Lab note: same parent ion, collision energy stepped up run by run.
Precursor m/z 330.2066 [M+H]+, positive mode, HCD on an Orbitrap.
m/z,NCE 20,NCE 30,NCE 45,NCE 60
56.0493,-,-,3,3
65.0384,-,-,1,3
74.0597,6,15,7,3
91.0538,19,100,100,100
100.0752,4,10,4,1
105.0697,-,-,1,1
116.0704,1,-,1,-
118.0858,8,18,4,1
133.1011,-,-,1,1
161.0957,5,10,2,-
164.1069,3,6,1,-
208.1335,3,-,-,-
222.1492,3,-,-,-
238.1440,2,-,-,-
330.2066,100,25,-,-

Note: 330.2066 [C20H28NO3+] is the top peak at low CE, replaced by 91.0538 [C7H7+] once the energy is high.
Determine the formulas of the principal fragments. 118.0858 C5H12NO2+; 91.0538 C7H7+; 74.0597 C3H8NO+. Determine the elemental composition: C20H27NO3. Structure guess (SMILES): Cc1ccc(OCC(O)CN(CCO)Cc2ccccc2)c(C)c1.
